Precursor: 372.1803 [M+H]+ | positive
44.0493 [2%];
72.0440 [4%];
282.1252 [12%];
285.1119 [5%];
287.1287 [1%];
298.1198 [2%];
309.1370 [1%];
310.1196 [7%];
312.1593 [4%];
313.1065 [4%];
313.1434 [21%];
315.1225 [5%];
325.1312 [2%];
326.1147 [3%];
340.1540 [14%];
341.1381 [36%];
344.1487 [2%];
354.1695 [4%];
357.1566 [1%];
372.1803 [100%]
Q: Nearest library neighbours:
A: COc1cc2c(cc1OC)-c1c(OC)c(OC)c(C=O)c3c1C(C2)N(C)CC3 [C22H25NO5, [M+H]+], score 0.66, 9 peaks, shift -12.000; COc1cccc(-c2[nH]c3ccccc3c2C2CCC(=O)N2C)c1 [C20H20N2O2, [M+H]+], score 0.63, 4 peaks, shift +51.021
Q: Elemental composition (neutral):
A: C21H25NO5
Q: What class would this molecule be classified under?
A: Tropones
Q: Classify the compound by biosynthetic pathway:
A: Alkaloids / Tyrosine alkaloids / Phenethylisoquinoline alkaloids
Q: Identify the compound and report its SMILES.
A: CNC1CCc2cc(OC)c(OC)c(OC)c2-c2ccc(OC)c(=O)cc21
Q: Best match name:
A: Demecolcine
Q: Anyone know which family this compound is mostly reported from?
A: Colchicaceae
Q: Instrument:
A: Orbitrap ID-X
Q: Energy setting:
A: 20% (normalized)
